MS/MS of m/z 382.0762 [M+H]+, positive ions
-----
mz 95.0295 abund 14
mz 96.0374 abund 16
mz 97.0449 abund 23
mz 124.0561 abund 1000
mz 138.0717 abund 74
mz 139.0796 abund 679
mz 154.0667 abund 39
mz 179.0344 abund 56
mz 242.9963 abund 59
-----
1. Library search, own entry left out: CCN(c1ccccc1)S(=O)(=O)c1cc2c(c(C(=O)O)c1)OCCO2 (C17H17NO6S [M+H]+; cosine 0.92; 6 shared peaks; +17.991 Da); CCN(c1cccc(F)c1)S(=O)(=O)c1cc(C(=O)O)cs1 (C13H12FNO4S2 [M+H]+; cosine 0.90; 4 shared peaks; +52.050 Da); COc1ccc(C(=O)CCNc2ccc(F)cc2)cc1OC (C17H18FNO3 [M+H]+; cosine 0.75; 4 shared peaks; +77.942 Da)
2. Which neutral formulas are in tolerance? C11H15F4NO9 (+1.7 ppm), C17H16FNO6S (+1.8 ppm), C13H18F2N3O4PS (-9.0 ppm); 156 CHNOPSFCl formulas within 10 ppm
3. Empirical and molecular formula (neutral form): C17H16FNO6S
4. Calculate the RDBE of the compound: 10
5. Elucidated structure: CCN(c1cccc(F)c1)S(=O)(=O)c1cc2c(c(C(=O)O)c1)OCCO2
6. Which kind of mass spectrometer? Bruker timsTOF Pro 2
7. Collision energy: 20/40/60 eV combined
8. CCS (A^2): 176.8
